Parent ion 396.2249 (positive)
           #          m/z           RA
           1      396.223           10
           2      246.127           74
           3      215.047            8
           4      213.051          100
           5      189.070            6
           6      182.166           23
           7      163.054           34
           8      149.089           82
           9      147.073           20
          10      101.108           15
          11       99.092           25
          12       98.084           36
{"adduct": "[M+H]+", "formula": "C16H31F2N5O2S", "precursor_ion": "C16H32F2N5O2S+", "fragments": "246.127 C10H20N3O2S+; 213.051 C6H11F2N2O2S+; 149.089 C6H11F2N2+; 99.092 C5H11N2+; 98.084 C5H10N2+", "smiles": "CN1CCN(C2CCN(S(=O)(=O)N3CCN(CC(F)F)CC3)CC2)CC1", "instrument": "Bruker timsTOF Pro 2", "collision_energy": "40 eV", "ccs": "190.2"}
